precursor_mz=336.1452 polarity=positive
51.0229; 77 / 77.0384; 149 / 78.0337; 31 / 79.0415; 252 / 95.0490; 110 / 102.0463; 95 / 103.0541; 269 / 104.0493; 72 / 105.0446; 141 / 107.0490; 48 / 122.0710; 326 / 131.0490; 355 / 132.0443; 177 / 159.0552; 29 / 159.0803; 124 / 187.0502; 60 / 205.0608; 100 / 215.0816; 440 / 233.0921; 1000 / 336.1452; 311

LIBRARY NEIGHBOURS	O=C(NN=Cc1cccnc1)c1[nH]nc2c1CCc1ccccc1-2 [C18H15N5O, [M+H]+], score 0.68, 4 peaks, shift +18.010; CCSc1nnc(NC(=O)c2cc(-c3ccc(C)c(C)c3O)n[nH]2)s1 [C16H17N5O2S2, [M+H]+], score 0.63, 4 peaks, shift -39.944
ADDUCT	[M+H]+
NEUTRAL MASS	335.1382
CANDIDATE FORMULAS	C14H22FNO7 (-0.3 ppm), C18H25NOS2 (+0.5 ppm), C18H17N5O2 (-0.9 ppm); 24 CHNOPSFCl formulas within 5 ppm
FORMULA	C18H17N5O2
FRAGMENTS	215.0816 C12H11N2O2+; 122.0710 C6H8N3+; 103.0541 C8H7+; 79.0415 C5H5N+; 77.0384 C6H5+
RDBE	13
GROUPS	amide, benzene ring, pyridine, pyrazole
SMILES	CCOc1cccc(-c2cc(C(=O)NN=Cc3cccnc3)[nH]n2)c1
INSTRUMENT	Orbitrap ID-X, MSn scans merged into one pseudo-MS2
COLLISION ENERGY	NCE 20/30/40/60 merged
